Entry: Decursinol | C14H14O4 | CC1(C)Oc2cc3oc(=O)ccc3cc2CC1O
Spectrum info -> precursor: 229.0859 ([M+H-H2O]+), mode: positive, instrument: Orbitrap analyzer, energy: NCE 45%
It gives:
131.0491 89
147.0439 31
159.0440 52
173.0605 14
175.0392 100
187.0394 44
229.0869 27
